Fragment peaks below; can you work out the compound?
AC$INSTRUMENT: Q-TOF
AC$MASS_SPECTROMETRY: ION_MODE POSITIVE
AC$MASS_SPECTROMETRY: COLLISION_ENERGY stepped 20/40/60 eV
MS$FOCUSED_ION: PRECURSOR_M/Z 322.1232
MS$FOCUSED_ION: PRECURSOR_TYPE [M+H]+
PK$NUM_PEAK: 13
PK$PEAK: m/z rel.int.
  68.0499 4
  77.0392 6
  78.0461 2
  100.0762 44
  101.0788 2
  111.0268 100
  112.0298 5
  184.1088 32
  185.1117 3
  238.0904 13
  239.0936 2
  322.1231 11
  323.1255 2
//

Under [M+H]+, neutral M equals 322.1232 - 1.0073 = 321.1159 Da.
Of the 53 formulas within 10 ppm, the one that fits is C15H19N3O3S (+3.8 ppm, RDBE 8).
Product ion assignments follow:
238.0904 C12H16NO2S+, loss of C3H4N2O
184.1088 C8H14N3O2+, loss of C7H6OS
111.0268 C6H7S+, loss of C9H13N3O3
100.0762 C5H10NO+, loss of C10H10N2O2S
68.0499 C4H6N+, loss of C11H14N2O3S
Identified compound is 1-[(2R,4R)-4-methoxy-2-(3-methyl-1,2,4-oxadiazol-5-yl)pyrrolidin-1-yl]-2-(thiophen-3-yl)propan-1-one; C15H19N3O3S; c1sccc1C(C)C(=O)N1CC(OC)CC1c1nc(C)no1
